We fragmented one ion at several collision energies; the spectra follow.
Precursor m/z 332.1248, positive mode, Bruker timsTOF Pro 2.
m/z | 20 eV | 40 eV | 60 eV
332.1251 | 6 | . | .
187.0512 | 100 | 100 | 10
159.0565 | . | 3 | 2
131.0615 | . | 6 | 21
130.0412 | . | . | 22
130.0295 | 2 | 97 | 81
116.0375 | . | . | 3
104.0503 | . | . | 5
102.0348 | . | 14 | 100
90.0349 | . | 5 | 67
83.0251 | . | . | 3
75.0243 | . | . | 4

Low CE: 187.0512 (C10H7N2O2+) most intense. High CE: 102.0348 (C7H4N+) most intense.
Q: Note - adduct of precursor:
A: [M+H]+
Q: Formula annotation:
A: C16H17N3O5
Q: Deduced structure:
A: Cc1noc(-c2ccccc2C(=O)N2CCOC(CC(=O)O)C2)n1
Q: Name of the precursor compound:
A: 2-{4-[2-(3-methyl-1,2,4-oxadiazol-5-yl)benzoyl]morpholin-2-yl}acetic acid
